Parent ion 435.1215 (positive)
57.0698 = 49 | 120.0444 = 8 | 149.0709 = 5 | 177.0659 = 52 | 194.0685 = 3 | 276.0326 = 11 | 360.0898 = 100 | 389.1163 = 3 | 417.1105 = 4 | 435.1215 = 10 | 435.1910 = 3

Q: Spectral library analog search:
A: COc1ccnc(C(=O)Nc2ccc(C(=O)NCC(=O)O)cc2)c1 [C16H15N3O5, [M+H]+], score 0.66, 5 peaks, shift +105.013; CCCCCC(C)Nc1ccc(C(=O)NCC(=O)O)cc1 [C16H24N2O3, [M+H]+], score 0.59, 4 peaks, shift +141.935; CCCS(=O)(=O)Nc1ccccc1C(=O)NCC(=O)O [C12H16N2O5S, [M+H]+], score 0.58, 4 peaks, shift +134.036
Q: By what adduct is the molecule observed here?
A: [M+H]+
Q: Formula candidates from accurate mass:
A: C15H29Cl2FN4OS2 (-0.4 ppm), C20H22N2O7S (-1.3 ppm), C12H21ClF6N4O4 (-3.1 ppm); 139 CHNOPSFCl formulas within 5 ppm
Q: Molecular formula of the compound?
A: C20H22N2O7S
Q: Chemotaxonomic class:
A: Benzoic acids and derivatives
Q: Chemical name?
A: Sivelestat
Q: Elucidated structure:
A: CC(C)(C)C(=O)Oc1ccc(S(=O)(=O)Nc2ccccc2C(=O)NCC(=O)O)cc1
Q: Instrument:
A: Orbitrap ID-X
Q: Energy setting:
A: 15% (normalized)
